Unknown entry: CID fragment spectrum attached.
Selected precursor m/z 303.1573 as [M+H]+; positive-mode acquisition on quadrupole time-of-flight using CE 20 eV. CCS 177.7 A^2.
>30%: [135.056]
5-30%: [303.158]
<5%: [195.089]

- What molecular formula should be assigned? C14H18N6O2
- What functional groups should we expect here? amide; piperidine; pyrazole
- Output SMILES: O=C(c1cnn(C2CC2)c1)N1CCC(c2nc(=O)[nH][nH]2)CC1
